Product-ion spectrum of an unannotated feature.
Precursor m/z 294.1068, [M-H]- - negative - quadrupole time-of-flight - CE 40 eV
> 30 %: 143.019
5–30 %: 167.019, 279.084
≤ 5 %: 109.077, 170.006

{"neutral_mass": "295.1132", "precursor_ion": "C14H14F2N3O2-", "fragments": "279.084 C13H11F2N3O2-; 170.006 C7H2F2NO2-; 167.019 C8H3F2NO-; 143.019 C6H3F2NO-", "neutral_losses": "CH3 (a methyl radical) to 279.084", "formula": "C14H15F2N3O2", "rdbe": "8", "groups": "amide; methoxy; benzene ring; pyrazole; aryl fluoride", "smiles": "COc1c(F)cc(NC(=O)c2cc(C(C)C)[nH]n2)cc1F"}
